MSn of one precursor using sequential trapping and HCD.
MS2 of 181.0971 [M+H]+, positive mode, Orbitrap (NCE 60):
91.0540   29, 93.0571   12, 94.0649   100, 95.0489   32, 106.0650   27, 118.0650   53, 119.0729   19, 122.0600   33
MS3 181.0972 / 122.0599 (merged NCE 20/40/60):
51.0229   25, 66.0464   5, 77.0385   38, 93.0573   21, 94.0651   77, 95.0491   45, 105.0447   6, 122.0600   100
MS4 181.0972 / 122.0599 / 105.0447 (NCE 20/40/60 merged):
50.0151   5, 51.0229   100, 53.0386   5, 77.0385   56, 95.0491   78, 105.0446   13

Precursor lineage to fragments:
C9H13N2O2+, minus C2H5NO gives C7H8NO+
Elemental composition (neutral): C9H12N2O2. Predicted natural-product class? Amino acids and Peptides; Small peptides; Aminoacids. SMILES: Nc1ccc(CC(N)C(=O)O)cc1. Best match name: 4-Amino-L-Phenylalanine.
